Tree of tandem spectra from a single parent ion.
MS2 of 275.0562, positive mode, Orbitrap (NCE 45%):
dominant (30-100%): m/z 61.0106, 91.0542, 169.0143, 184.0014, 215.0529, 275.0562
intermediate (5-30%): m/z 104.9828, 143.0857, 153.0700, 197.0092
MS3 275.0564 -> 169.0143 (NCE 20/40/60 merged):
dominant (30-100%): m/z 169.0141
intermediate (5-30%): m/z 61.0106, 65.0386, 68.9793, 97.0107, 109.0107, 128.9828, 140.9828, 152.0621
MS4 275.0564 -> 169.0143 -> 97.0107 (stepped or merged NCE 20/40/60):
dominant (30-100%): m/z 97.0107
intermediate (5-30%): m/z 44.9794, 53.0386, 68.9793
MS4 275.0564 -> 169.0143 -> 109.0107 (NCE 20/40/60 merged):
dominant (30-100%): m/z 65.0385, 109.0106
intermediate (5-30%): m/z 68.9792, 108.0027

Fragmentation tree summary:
C15H15OS2+ -(C7H6O)-> C8H9S2+ -(C3H4S)-> C5H5S+
C15H15OS2+ -(C7H6O)-> C8H9S2+ -(C2H4S)-> C6H5S+
Q: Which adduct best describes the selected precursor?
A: [M+H]+
Q: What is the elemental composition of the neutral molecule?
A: C15H14OS2
Q: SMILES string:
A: O=C1C(=Cc2ccccc2)CCC1=C1SCCS1
